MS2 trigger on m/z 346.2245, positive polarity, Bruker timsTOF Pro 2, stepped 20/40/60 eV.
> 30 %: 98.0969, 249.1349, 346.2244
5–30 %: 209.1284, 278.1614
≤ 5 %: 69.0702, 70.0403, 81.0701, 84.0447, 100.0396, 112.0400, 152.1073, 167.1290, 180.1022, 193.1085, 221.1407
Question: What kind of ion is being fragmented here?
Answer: [M+H]+
Question: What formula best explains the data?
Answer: C18H27N5O2
Question: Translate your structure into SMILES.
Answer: O=C(C1CC(=O)N(C2CCCC2)C1)N1CCC(Cn2cncn2)CC1
